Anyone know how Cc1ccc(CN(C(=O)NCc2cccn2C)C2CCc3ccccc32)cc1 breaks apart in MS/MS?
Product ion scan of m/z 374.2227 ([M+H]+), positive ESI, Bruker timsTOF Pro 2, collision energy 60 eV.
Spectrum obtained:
	117.0705  1.00
	115.0547  0.20
	94.0658  0.20
	91.0550  0.08
